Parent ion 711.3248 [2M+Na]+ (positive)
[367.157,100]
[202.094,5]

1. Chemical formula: C18H24N4OS
2. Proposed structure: CCc1nc2c(s1)C(N(C)C(=O)c1cc(N(C)C)ccn1)CCC2
3. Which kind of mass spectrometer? Bruker timsTOF Pro 2
4. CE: 40 eV
5. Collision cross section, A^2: 278.9
